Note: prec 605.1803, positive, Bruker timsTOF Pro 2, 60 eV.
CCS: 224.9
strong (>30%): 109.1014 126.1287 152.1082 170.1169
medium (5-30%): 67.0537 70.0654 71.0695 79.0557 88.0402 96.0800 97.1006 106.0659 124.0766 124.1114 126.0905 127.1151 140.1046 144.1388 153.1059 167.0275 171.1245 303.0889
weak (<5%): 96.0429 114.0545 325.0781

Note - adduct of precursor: [2M+H]+
Neutral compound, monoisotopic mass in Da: 302.0856
Provide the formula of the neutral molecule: C13H19ClN2O2S
What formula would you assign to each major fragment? 170.1169 C9H16NO2+, 152.1082 C9H14NO+, 126.1287 C8H16N+, 124.0766 C7H10NO+, 109.1014 C8H13+, 106.0659 C7H8N+, 97.1006 C7H13+, 96.0800 C6H10N+
Annotated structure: C1CC(CCO)CCCN1C(=O)Nc1ccsc1Cl
Putative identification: N-(2-chlorothiophen-3-yl)-4-(2-hydroxyethyl)azepane-1-carboxamide
